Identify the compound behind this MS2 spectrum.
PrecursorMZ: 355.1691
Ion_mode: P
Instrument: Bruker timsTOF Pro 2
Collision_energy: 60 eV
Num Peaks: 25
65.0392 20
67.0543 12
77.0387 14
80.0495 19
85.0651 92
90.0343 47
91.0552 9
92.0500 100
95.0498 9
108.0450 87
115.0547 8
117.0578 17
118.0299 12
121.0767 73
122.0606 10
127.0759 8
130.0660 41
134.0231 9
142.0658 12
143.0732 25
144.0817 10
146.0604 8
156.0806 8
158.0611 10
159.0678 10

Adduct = [M+H]+
Formula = C17H26N2O4S
Smiles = COC1(CC(=O)Nc2ccc(S(=O)(=O)N(C)C(C)C)cc2)CCC1
